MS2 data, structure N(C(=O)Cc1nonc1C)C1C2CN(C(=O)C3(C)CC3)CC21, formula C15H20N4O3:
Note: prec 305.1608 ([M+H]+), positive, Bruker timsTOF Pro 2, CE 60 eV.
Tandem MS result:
82.066:999[C5H8N+] 83.050:510[C5H7O+] 80.050:372[C5H6N+] 97.040:156[C4H5N2O+] 112.076:133[C6H10NO+] 67.042:120[C4H5N+] 84.032:116[C3H4N2O+] 96.045:101[C5H6NO+] 84.081:92[C5H10N+] 83.062:64[C4H7N2+] 78.035:56[C5H4N+] 81.058:33[C5H7N+] 70.066:31[C4H8N+] 94.065:26[C6H8N+] 68.050:26[C4H6N+] 125.072:25[C6H9N2O+] 95.073:25[C6H9N+] 106.065:24[C7H8N+]
Collision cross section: 180.8
